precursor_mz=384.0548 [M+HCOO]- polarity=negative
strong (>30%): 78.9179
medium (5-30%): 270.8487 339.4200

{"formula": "C14H18BrN3O2", "precursor_ion": "C15H19BrN3O4-", "diagnostic_ions": "78.9179 = bromide", "groups": "amide; urea; benzene ring; aryl bromide", "name": "N-[2-({[(1R,2S)-2-(2-bromophenyl)cyclopropyl]carbamoyl}amino)ethyl]acetamide", "smiles": "CC(=O)NCCNC(=O)NC1CC1c1ccccc1Br", "instrument": "Bruker timsTOF Pro 2", "collision_energy": "60 eV", "ccs": "197.4"}
